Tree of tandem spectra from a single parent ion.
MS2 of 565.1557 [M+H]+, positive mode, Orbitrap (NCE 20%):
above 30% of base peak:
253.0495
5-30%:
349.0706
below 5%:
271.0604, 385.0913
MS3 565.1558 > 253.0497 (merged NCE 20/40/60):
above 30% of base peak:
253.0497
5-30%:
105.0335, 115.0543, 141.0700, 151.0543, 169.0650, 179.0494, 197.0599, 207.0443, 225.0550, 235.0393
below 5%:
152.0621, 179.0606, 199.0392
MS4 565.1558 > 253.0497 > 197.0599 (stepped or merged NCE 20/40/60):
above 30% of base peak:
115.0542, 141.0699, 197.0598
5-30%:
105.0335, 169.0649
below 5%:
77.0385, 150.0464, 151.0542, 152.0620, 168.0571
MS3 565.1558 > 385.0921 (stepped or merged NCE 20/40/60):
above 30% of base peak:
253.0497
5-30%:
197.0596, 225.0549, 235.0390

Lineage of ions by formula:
C26H29O14+ -(C11H20O10)-> C15H9O4+ -(C2O2)-> C13H9O2+
C26H29O14+ -(C6H12O6)-> C20H17O8+
Question: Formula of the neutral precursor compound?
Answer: C26H28O14
Question: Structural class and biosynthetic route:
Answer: Polyketides; Polycyclic aromatic polyketides
Question: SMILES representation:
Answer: OC1C(COC2OCC(O)C(O)C2O)OC(Oc2cc3c(c(O)c2CO)C(=O)c2ccccc2C3=O)C(O)C1O
Question: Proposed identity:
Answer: Lucidin-3-O-primveroside
Question: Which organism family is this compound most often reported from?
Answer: Rubiaceae
